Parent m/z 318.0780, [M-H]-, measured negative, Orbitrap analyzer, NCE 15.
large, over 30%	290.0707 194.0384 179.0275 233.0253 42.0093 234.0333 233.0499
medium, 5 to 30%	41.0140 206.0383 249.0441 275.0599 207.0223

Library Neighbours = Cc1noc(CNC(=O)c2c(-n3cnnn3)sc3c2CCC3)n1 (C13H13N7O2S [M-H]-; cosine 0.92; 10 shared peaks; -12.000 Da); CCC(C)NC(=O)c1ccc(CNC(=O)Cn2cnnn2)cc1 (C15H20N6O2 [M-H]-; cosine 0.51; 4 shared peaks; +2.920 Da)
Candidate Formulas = C12H13N7O2S (+0.4 ppm), C8H18FN3O7S (+1.0 ppm), C11H23ClFNO2S2 (+3.1 ppm), C10H20Cl2FN3O3 (-4.1 ppm); 31 CHNOPSFCl formulas within 5 ppm
Formula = C12H13N7O2S
Fragments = 234.0333 C10H8N3O2S-; 206.0383 C9H8N3OS-; 41.0140 CHN2-
Rdbe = 10
Groups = amide, thiophene
Smiles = Cc1noc(CNC(=O)c2c(-n3cnnn3)sc(C)c2C)n1
